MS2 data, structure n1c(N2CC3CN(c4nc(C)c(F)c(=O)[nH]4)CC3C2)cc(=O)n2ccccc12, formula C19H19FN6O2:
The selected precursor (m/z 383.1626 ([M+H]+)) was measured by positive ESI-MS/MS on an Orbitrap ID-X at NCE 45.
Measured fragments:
ABUNDANT | 145.0398 [C8H5N2O+]; 147.0554 [C8H7N2O+]; 239.1306 [C11H16FN4O+]
LESS ABUNDANT | 44.0495 [C2H6N+]; 96.0444; 121.0397 [C6H5N2O+]; 170.0727 [C7H9FN3O+]; 383.1633 [C19H20FN6O2+]
